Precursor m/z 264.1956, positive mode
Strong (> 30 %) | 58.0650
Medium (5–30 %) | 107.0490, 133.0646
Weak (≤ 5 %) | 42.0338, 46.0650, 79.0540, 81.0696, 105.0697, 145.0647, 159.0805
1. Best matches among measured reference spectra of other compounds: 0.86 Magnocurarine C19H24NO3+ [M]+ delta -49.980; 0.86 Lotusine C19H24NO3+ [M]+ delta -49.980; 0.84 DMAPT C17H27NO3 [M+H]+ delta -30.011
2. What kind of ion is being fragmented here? [M+H]+
3. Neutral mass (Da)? 263.1885
4. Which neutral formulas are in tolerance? C16H25NO2 (-0.8 ppm), C11H26ClN5 (+2.5 ppm), C9H25N7S (-3.4 ppm)
5. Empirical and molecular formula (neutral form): C16H25NO2
6. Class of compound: Alcohols and polyols
7. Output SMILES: CN(C)CC(c1ccc(O)cc1)C1(O)CCCCC1
8. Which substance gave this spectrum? Desvenlafaxine
9. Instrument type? Orbitrap ID-X
10. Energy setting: NCE 60
